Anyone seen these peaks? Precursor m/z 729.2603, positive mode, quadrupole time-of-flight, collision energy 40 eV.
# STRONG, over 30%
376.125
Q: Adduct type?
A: [2M+Na]+
Q: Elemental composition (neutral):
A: C17H18F3N3O2
